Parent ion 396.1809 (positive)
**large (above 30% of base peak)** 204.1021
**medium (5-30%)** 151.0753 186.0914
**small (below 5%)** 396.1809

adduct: [M+H]+
candidate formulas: C14H27FN5O5P (+0.6 ppm), C23H25NO5 (+0.9 ppm), C18H26ClF4N3 (-3.8 ppm), C18H25F4NO4 (+4.2 ppm), C18H34ClNO2S2 (+4.2 ppm); 43 CHNOPSFCl formulas within 5 ppm
formula: C23H25NO5
fragments: 204.1021 C12H14NO2+; 186.0914 C12H12NO+; 151.0753 C9H11O2+
smiles: COc1ccc(CCC(=O)N2CCCC3(C2)OC(=O)c2ccccc23)c(OC)c1
instrument: Orbitrap ID-X
collision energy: 30% (normalized)
